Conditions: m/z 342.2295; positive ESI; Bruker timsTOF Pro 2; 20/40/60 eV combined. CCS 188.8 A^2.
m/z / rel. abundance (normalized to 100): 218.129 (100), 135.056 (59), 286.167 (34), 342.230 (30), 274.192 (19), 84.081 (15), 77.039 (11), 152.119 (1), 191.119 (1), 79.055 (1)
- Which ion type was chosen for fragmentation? [M+H]+
- Exact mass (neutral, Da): 341.2216
- What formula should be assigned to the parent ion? C19H28N5O+
- For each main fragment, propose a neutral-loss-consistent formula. 286.167 C15H20N5O+; 274.192 C16H24N3O+; 218.129 C12H16N3O+; 135.056 C7H7N2O+; 84.081 C5H10N+
- Fragment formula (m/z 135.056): C7H7N2O+
- Losses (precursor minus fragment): C4H8 (butene) to 286.167
- Suggest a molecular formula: C19H27N5O
- Rings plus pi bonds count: 9
- Predicted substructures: amide; pyrrolidine; pyrazole
- Name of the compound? 1-tert-butyl-5-cyclopropyl-3-{2-[(1H-pyrazol-1-yl)methyl]pyrrolidine-1-carbonyl}-1H-pyrazole
- Annotated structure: CC(C)(C)n1nc(C(=O)N2CCCC2Cn2cccn2)cc1C1CC1
